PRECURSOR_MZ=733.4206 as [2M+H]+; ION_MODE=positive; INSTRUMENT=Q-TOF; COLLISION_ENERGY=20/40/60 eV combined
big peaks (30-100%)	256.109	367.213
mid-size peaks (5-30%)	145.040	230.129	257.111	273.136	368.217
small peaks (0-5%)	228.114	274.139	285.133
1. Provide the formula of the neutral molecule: C21H26N4O2
2. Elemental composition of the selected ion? C42H53N8O4+
3. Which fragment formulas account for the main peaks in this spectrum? 367.213 C21H27N4O2+; 273.136 C14H17N4O2+; 256.109 C14H14N3O2+
4. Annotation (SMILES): O=C(NCCC1=CCCC1)N1CCC(c2nc(-c3ccccc3)no2)CC1
